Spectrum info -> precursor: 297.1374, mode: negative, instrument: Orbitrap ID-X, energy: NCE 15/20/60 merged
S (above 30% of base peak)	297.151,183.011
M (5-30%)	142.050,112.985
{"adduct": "[M+Cl]-", "formula": "C15H22N2O2"}
